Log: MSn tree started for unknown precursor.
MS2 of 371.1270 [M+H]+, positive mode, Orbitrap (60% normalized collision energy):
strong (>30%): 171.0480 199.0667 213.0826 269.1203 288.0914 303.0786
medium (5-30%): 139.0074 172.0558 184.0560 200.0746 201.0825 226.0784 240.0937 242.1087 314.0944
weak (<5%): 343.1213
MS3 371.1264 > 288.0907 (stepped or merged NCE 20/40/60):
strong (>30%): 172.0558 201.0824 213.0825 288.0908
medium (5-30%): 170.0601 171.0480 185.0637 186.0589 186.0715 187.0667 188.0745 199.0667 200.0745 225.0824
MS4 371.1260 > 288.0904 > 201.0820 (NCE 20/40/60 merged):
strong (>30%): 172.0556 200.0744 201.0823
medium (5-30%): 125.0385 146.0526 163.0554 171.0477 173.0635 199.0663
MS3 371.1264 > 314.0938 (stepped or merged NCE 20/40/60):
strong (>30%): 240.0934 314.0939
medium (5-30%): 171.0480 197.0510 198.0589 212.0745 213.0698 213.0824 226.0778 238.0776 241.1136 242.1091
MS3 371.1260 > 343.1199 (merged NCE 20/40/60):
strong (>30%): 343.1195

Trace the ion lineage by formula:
C17H16FN6O3+ -(N2)-> C17H16FN4O3+
FORMULA	C17H15FN6O3
SMILES	Cn1nnc(-c2ccc(-c3ccc(N4CC(CO)OC4=O)cc3F)cn2)n1
NAME	Tedizolid
